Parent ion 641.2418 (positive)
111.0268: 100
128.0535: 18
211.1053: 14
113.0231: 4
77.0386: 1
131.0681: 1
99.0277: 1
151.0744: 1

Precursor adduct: [2M+H]+
Assigned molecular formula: C14H19F3N2OS
Putative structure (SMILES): O=C(NCCc1cccs1)NC1CCC(C(F)(F)F)CC1
MS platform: Bruker timsTOF Pro 2
CE: 60 eV
Collision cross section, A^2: 251.1
